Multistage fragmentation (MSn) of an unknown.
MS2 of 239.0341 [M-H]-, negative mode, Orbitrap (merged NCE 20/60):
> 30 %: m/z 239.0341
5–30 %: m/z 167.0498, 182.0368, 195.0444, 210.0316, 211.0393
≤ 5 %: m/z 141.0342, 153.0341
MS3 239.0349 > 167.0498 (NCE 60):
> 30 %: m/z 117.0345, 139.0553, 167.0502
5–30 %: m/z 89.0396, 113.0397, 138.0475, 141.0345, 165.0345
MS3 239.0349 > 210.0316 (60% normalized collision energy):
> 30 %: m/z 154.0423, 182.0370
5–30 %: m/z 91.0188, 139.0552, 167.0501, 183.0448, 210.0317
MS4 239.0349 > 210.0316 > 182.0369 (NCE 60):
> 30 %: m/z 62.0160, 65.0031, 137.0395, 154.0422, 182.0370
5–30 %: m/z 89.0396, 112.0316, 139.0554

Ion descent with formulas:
C14H7O4- -(C2O3)-> C12H7O-
C14H7O4- -(CHO)-> C13H6O3- -(CO)-> C12H6O2-
Suggest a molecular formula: C14H8O4. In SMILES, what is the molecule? C1(=O)c2ccc(O)cc2C(=O)c2ccc(O)cc21. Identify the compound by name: 2,6-Dihydroxyanthraquinone.
